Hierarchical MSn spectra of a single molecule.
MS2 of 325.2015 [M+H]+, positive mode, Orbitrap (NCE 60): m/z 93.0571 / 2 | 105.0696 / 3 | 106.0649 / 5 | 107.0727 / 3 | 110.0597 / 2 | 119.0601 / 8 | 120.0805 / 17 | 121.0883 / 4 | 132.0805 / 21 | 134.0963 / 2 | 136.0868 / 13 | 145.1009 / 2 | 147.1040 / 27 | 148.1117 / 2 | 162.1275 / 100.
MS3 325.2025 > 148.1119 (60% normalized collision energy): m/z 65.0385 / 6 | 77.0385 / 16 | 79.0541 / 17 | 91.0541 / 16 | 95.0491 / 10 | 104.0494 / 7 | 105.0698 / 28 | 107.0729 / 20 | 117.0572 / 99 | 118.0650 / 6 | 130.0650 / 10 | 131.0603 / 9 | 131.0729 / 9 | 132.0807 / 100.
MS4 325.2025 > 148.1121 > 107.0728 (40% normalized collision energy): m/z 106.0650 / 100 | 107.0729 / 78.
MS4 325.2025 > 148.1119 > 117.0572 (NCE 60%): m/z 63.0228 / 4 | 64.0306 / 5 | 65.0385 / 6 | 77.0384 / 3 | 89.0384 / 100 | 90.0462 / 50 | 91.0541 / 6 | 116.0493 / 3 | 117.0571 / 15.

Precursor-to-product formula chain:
C19H25N4O+ -(C9H11N3O)-> C10H14N+ -(C3H5)-> C7H9N+
C19H25N4O+ -(C9H11N3O)-> C10H14N+ -(C2H7)-> C8H7N+
Formula: C19H24N4O
Smiles: CCC(Nc1ccc(C)cc1C)C(=O)NN=Cc1cccc(C)n1
